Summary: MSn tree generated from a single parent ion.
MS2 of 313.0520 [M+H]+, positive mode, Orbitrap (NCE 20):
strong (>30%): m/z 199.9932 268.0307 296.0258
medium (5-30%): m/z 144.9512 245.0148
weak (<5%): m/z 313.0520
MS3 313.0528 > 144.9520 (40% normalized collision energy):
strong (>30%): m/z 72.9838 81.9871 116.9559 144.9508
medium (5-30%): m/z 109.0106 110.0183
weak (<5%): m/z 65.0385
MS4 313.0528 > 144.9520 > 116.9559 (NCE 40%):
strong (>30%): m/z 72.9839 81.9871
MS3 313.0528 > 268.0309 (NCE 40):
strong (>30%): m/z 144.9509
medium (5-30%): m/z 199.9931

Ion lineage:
C12H14ClN4O2S+ -(C7H12N4O)-> C5H2ClOS+ -(CO)-> C4H2ClS+
C12H14ClN4O2S+ -(CH3NO)-> C11H11ClN3OS+
formula: C12H13ClN4O2S
name: 2-[(4-chlorothiophen-3-yl)formamido]-2-methyl-3-(1H-pyrazol-1-yl)propanamide
smiles: C(n1cccn1)C(C)(NC(=O)c1cscc1Cl)C(N)=O
